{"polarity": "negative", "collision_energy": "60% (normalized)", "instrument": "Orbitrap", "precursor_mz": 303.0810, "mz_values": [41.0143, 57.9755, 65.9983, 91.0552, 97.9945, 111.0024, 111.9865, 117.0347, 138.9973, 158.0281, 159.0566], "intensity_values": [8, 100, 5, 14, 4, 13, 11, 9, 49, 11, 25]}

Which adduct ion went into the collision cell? [M-H]-. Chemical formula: C15H16N2O3S. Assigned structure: CCOC(=O)Cc1csc(NC(=O)Cc2ccccc2)n1.
